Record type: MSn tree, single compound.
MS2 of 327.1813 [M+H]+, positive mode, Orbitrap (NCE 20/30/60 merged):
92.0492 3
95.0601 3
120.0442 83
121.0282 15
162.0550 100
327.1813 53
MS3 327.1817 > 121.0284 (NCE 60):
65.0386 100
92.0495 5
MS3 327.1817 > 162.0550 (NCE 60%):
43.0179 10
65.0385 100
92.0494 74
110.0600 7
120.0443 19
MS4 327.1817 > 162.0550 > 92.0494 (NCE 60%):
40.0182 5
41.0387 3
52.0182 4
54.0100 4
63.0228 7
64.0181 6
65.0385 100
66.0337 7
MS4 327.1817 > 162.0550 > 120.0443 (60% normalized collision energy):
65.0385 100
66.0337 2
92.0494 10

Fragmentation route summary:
C18H23N4O2+ -(C9H15N3)-> C9H8NO2+ -(C3H2O2)-> C6H6N+
C18H23N4O2+ -(C9H15N3)-> C9H8NO2+ -(C2H2O)-> C7H6NO+
{"formula": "C18H22N4O2", "smiles": "CC(=O)Nc1ccc(C(=O)N2CCCC(c3cnn(C)c3)C2)cc1"}
